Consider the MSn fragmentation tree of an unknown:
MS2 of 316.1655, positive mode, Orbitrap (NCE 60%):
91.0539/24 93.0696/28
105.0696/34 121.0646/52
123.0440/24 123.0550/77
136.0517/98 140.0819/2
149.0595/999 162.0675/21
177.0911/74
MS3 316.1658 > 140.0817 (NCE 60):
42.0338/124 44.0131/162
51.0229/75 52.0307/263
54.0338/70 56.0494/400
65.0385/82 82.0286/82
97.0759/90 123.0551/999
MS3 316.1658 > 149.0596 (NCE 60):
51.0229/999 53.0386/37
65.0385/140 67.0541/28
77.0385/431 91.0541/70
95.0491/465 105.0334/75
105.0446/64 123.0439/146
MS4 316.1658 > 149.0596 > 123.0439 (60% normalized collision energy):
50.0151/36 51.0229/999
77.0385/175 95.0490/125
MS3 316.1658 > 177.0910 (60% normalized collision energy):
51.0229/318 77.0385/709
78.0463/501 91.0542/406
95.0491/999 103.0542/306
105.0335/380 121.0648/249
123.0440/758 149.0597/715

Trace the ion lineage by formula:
C17H22N3O3+ -(C11H12O2)-> C6H10N3O+
C17H22N3O3+ -(C8H13N3O)-> C9H9O2+ -(C2H2)-> C7H7O2+
C17H22N3O3+ -(C6H9N3O)-> C11H13O2+
Adduct	[M+H]+
Formula	C17H21N3O3
Smiles	c1(C)c(C(=O)NC(CC)c2ccc3c(c2)OCCO3)cnn1C
